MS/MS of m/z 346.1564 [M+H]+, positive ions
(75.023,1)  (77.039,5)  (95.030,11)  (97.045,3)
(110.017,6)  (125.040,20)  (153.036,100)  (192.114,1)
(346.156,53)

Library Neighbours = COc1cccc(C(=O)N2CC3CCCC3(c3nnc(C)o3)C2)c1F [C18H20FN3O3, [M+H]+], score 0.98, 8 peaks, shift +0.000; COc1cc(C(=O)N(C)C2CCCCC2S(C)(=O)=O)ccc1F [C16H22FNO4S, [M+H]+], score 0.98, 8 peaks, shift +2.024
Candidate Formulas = C18H20FN3O3 (+0.7 ppm), C14H24F4NO2P (+3.0 ppm), C18H23ClF3N (+5.8 ppm), C10H21F2N5O6 (+9.1 ppm); 58 CHNOPSFCl formulas within 10 ppm
Formula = C18H20FN3O3
Fragments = 153.036 C8H6FO2+; 125.040 C7H6FO+; 95.030 C6H4F+
Smiles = COc1cc(C(=O)N2CC3CCCC3(c3nnc(C)o3)C2)ccc1F
Instrument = Bruker timsTOF Pro 2
Collision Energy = stepped 20/40/60 eV
Ccs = 180.5
